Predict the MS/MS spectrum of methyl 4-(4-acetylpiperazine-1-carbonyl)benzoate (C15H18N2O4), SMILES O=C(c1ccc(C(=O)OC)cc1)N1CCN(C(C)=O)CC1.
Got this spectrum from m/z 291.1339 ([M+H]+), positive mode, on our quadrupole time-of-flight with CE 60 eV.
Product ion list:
119.0132	100	C7H3O2+
103.0184	90	C7H3O+
75.0235	79	C6H3+
120.0207	69	C7H4O2+
135.0444	55	C8H7O2+
77.0392	41	C6H5+
92.0264	17	C6H4O+
163.0432	15
